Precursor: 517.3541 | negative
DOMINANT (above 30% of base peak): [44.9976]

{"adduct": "[M+HCOO]-", "neutral_mass": "472.3553", "candidate_formulas": "C30H48O4 (+1.3 ppm), C31H44N4 (-1.5 ppm), C20H47ClF2N8 (-4.5 ppm), C23H45FN6O3 (+4.6 ppm); 17 CHNOPSFCl formulas within 5 ppm", "formula": "C30H48O4", "class": "Lipids and lipid-like molecules > Prenol lipids", "smiles": "CC1(C)CCC2(CO)C(=C3C=CC4C5(C)CCC(O)C(C)(CO)C5CCC4(C)C3(C)CC2O)C1", "name": "Saikogenin A", "main_genus": "Bupleurum", "instrument": "Orbitrap ID-X", "collision_energy": "60% (normalized)"}
